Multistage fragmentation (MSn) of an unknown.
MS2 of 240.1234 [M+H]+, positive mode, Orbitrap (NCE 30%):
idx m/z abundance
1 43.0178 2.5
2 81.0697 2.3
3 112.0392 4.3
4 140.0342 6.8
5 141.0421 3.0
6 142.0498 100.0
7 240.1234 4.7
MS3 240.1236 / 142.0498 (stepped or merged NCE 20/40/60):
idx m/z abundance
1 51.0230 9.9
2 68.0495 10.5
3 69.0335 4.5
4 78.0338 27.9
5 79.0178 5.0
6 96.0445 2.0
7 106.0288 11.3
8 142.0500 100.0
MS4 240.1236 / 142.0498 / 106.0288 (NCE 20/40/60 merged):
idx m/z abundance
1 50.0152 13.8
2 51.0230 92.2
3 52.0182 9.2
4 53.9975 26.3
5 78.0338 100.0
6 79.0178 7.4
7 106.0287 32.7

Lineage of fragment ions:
C12H18NO4+, minus C6H10O gives C6H8NO3+, minus H4O2 gives C6H4NO+
Q: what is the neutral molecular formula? C12H17NO4. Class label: Pyridines and derivatives / Hydropyridines. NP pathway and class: Alkaloids > Nicotinic acid alkaloids. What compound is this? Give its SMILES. C1(C(O)CC(C)C)Oc2cc(C)[nH]c(=O)c2O1. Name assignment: Dihydroisoflavipucine.
